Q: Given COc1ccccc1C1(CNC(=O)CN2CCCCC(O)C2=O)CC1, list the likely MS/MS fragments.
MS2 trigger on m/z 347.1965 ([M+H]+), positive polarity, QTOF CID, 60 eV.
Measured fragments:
70.066 / 9% <C4H8N+>
77.040 / 9% <C6H5+>
79.055 / 9% <C6H7+>
85.066 / 39% <C5H9O+>
91.055 / 16% <C7H7+>
96.082 / 7% <C6H10N+>
103.055 / 15% <C8H7+>
105.071 / 34% <C8H9+>
114.092 / 100% <C6H12NO+>
121.065 / 10% <C8H9O+>
128.063 / 4% <C10H8+>
129.070 / 3% <C10H9+>
131.050 / 12% <C9H7O+>
133.065 / 4% <C9H9O+>
142.087 / 9% <C7H12NO2+>
146.073 / 12% <C10H10O+>
CCS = 183.6
